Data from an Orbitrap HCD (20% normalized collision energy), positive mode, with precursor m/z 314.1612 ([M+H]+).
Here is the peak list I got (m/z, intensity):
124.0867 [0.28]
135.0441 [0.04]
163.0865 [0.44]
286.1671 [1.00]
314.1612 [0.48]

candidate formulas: C16H19N5O2 (+0.2 ppm), C12H24FNO7 (+0.8 ppm), C13H23ClF3N3 (+2.1 ppm), C11H20ClN9 (+2.9 ppm), C13H20FN5O3 (-3.5 ppm); 12 CHNOPSFCl formulas within 5 ppm
formula: C16H19N5O2
fragments: 286.1671 C15H20N5O+; 163.0865 C9H11N2O+; 124.0867 C6H10N3+
smiles: COc1cc(N2CCN(c3nc(C)cc(C)n3)CC2=O)ccn1
